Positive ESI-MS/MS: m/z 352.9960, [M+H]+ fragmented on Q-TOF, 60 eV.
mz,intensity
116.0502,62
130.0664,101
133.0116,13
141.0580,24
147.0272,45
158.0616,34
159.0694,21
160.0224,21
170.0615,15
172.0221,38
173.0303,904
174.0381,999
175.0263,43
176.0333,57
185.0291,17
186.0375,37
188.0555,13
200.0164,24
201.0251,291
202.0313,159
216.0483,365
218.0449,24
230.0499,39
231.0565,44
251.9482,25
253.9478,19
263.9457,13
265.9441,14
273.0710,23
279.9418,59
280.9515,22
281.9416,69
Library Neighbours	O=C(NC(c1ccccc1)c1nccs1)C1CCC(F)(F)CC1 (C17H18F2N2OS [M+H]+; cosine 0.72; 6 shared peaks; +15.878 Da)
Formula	C14H13BrN2O2S
Precursor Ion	C14H14BrN2O2S+
Smiles	CNC(=O)c1cnc(C=Cc2ccc(OC)c(Br)c2)s1
